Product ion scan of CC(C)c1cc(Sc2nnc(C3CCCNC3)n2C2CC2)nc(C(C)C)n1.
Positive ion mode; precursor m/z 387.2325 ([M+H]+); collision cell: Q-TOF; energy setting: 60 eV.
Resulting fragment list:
| m/z | rel. int. | ion |
|---|---|---|
| 149.1047 | 11 |  |
| 164.1242 | 18 |  |
| 178.1357 | 16 |  |
| 192.1508 | 31 |  |
| 204.1507 | 15 |  |
| 218.1662 | 16 |  |
| 230.1640 | 12 |  |
| 246.1978 | 15 |  |
| 257.1774 | 29 |  |
| 258.1859 | 18 |  |
| 271.1930 | 18 |  |
| 273.2086 | 97 |  |
| 303.1441 | 15 |  |
| 331.1715 | 78 | C16H23N6S+ |
| 345.1872 | 100 | C17H25N6S+ |
| 347.2015 | 11 | C17H27N6S+ |
CCS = 192.1
